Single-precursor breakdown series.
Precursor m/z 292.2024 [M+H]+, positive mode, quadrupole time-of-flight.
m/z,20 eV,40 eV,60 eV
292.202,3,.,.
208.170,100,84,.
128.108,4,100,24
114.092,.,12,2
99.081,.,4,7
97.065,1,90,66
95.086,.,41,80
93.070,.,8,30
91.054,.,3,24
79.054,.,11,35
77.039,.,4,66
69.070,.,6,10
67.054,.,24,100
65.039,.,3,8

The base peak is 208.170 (C13H22NO+) when the collision energy is low and 67.054 (C5H7+) when it is high.
- Deduce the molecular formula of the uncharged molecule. C16H25N3O2
- Output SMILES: Cc1noc(C(NCC2CC=CCC2)C2CCOCC2)n1
